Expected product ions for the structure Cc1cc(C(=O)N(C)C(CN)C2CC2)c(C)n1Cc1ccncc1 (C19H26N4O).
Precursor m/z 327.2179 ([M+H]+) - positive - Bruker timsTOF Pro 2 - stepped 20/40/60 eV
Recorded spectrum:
92.050(104)
120.045(34)
121.053(43)
144.081(36)
198.080(29)
213.103(1000)
296.177(234)
327.219(98)
Ion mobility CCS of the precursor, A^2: 189.2
